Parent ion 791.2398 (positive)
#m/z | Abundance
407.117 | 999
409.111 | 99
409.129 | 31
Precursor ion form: [2M+Na]+. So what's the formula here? C19H20N4O3S. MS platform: Bruker timsTOF Pro 2. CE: 60 eV. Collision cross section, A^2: 257.0.
